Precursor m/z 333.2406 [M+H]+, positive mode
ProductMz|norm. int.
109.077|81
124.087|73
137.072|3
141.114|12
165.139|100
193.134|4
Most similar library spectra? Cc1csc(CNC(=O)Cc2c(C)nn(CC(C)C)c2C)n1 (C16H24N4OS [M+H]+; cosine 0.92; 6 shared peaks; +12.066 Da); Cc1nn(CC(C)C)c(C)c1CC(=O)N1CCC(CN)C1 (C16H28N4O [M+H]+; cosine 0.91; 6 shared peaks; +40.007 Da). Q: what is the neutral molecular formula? C17H28N6O. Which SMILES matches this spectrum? Cc1nn(CC(C)C)c(C)c1CC(=O)NCCCc1nncn1C. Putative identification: 2-[3,5-dimethyl-1-(2-methylpropyl)-1H-pyrazol-4-yl]-N-[3-(4-methyl-4H-1,2,4-triazol-3-yl)propyl]acetamide. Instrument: Bruker timsTOF Pro 2. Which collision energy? 40 eV. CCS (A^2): 189.4.
